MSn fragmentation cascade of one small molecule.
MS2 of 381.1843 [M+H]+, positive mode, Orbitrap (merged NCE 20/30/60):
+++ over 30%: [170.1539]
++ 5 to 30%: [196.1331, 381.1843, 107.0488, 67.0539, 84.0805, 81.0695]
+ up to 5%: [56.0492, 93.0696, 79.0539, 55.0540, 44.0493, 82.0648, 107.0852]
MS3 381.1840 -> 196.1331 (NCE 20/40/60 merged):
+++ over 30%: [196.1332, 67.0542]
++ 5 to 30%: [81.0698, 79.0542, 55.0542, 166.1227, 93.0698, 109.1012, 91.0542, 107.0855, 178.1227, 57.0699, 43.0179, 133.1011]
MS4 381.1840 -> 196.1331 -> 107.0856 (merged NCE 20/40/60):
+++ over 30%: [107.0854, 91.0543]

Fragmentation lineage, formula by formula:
C19H29N2O4S+ -(C8H11NO2S)-> C11H18NO2+ -(C3H7NO2)-> C8H11+
Question: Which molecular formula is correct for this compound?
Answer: C19H28N2O4S
Question: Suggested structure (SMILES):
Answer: CS(=O)(=O)c1ccc(CNC(=O)N2CCC(C3CCOCC3)CC2)cc1
